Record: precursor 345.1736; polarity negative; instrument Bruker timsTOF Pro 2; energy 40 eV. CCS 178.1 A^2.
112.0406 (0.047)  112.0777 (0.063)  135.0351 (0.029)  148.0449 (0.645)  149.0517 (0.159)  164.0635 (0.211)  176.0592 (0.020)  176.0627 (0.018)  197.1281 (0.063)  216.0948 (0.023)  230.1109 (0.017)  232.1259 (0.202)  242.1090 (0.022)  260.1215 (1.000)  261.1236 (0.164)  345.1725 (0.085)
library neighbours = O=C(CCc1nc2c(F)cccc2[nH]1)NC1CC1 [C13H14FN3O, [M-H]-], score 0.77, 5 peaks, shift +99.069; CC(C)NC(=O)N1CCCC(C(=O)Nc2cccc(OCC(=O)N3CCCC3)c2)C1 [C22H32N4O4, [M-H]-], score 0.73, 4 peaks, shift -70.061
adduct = [M-H]-
neutral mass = 346.1805
candidate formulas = C18H23FN4O2 (+1.1 ppm), C14H28F2O7 (+1.6 ppm), C13H26N6O3S (+6.3 ppm); 42 CHNOPSFCl formulas within 10 ppm
formula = C18H23FN4O2
smiles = O=C(NC1CC1)C(O)C1CCN(Cc2nc3c(F)cccc3[nH]2)CC1
